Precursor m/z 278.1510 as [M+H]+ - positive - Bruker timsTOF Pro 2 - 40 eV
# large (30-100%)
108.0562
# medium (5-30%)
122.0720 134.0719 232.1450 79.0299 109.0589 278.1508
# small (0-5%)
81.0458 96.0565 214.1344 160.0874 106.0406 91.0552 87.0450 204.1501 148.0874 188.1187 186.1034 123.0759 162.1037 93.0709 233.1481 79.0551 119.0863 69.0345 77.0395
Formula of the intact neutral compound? C14H19N3O3
Name: (2R,5S)-5-[1-(pyrimidin-2-yl)piperidin-4-yl]oxolane-2-carboxylic acid
Tentative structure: O=C(O)C1CCC(C2CCN(c3ncccn3)CC2)O1
